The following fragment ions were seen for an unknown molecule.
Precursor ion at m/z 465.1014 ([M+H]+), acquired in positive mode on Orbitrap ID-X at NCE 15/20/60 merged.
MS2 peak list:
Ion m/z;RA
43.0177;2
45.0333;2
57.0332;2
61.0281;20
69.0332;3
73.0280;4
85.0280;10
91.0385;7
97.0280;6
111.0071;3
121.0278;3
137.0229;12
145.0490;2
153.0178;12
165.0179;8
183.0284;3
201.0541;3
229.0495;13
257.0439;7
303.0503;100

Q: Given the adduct [M+H]+, what is the neutral mass? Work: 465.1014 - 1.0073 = 464.0941 Da.
Only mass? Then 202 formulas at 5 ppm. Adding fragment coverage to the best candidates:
C18H12N10O6 0.0 ppm, 100%
C22H21FO8S 0.0 ppm, 100%
C18H17F5N4O3S -0.1 ppm, 100%
C21H20O12 -2.9 ppm, 100%
Tie-break: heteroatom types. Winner C21H20O12 (-2.9 ppm, RDBE 12); runner-up C18H12N10O6 needs more element kinds.
Fragments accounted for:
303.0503 C15H11O7+, loss of an anhydrohexose (C6H10O5)
257.0439 C14H9O5+, loss of C7H12O7
165.0179 C8H5O4+, loss of C13H16O8
153.0178 C7H5O4+, loss of C14H16O8; flavonoid A-ring RDA ion (1,3A+)
91.0385 C3H7O3+, loss of C18H14O9
85.0280 C4H5O2+, loss of C17H16O10
61.0281 C2H5O2+, loss of C19H16O10
Origin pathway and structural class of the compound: Shikimates and Phenylpropanoids; Flavonoids
Assigned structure O=c1c(OC2OC(CO)C(O)C(O)C2O)c(-c2ccc(O)c(O)c2)oc2cc(O)cc(O)c12; molecular formula C21H20O12.
